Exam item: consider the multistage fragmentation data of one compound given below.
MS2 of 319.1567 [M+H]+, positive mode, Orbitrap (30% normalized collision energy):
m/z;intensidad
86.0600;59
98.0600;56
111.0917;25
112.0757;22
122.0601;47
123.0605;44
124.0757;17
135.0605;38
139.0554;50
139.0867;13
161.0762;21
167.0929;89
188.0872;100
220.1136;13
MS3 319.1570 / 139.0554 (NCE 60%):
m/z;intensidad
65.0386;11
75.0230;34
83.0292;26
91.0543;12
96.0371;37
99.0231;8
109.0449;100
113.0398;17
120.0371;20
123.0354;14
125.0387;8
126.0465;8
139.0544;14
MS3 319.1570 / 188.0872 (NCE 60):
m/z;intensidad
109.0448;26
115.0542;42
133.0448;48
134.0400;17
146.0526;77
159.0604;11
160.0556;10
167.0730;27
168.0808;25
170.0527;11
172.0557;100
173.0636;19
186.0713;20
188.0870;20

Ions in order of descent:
C16H20FN4O2+, minus C8H12N4O gives C8H8FO+
Chemical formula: C16H19FN4O2. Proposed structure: Cc1cc(F)ccc1C(O)Cn1cc(CN2CCCC2=O)nn1.
